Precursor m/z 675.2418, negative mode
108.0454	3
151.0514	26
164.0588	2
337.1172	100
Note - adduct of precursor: [2M-H]-. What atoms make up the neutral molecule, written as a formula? C17H17F3N2O2. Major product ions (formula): 337.1172 C17H16F3N2O2-, 151.0514 C7H7N2O2-. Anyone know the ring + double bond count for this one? 9. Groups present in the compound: amide; benzene ring; pyridine; trifluoromethyl. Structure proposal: Cc1cc(=O)c(C(=O)NCC(C)c2cccc(C(F)(F)F)c2)c[nH]1. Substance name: 6-methyl-4-oxo-N-{2-[3-(trifluoromethyl)phenyl]propyl}-1,4-dihydropyridine-3-carboxamide. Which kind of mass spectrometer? Bruker timsTOF Pro 2. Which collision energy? 60 eV. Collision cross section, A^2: 261.3.
